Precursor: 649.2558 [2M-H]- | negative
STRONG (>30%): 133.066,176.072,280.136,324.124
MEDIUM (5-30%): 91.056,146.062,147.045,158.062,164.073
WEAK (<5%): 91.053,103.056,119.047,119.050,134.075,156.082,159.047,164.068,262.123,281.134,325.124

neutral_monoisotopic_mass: 325.1314. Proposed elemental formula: C19H19NO4. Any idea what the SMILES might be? O=C(O)c1cccc(CCNC(=O)C2COc3ccccc3C2)c1. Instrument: Bruker timsTOF Pro 2. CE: 60 eV. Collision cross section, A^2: 246.5.
